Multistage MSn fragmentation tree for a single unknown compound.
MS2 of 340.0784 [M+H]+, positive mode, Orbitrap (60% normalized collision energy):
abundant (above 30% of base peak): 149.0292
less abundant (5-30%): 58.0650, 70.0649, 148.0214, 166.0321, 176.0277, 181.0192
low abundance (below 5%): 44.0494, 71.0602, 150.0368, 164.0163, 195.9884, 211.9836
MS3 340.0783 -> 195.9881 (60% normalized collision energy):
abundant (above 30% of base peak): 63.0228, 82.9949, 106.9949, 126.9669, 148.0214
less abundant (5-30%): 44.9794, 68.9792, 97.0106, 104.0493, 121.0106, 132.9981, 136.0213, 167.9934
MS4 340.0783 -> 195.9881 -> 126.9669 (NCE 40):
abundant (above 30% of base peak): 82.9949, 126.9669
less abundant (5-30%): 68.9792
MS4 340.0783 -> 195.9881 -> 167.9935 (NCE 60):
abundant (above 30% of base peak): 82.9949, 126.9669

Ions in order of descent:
C14H18N3O3S2+ -(C6H12N2O2)-> C8H6NOS2+ -(CO)-> C7H6NS2+
Question: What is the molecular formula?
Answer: C14H17N3O3S2
Question: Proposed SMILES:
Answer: CCC1C(=O)NCCN1S(=O)(=O)c1ccc2nc(C)sc2c1
